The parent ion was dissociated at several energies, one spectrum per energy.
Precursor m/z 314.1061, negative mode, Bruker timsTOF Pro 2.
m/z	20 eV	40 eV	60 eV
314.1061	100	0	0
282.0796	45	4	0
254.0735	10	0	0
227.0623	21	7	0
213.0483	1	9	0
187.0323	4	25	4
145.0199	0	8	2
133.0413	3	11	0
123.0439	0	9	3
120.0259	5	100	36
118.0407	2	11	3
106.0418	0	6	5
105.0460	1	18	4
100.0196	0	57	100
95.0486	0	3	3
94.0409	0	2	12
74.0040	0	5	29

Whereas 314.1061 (C15H13FN5O2-) is the most intense fragment under gentle conditions, 100.0196 (C7H2N-) prevails under harsh ones.
What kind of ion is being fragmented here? [M-H]-. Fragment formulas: 282.0796 C14H9FN5O-, 227.0623 C13H8FN2O-, 187.0323 C10H4FN2O-, 120.0259 C7H3FN-, 118.0407 C6H4N3-, 105.0460 C6H5N2-, 100.0196 C7H2N-, 94.0409 C4H4N3-. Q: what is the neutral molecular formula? C15H14FN5O2. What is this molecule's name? 2-fluoro-5-[(3S,4S)-3-methoxy-4-(1H-1,2,3-triazol-4-yl)pyrrolidine-1-carbonyl]benzonitrile. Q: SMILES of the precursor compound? C1C(c2c[nH]nn2)C(OC)CN1C(=O)c1ccc(F)c(C#N)c1.
